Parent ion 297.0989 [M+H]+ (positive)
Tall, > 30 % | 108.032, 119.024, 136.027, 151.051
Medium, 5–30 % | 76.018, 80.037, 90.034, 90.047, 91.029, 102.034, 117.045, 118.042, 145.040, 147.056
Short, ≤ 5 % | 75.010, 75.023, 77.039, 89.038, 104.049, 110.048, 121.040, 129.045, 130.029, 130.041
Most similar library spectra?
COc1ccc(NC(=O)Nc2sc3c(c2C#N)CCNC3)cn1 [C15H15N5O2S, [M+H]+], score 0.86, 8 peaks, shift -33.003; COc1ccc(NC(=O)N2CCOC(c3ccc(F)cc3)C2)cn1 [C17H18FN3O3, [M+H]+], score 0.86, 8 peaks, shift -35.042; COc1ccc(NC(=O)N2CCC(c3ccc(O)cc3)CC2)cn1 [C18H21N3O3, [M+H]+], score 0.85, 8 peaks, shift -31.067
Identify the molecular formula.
C15H12N4O3
Key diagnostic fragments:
77.039 = phenyl
Any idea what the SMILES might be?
COc1ccc(NC(=O)c2n[nH]c(=O)c3ccccc23)cn1
MS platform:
Bruker timsTOF Pro 2
Energy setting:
60 eV
CCS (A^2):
169.6
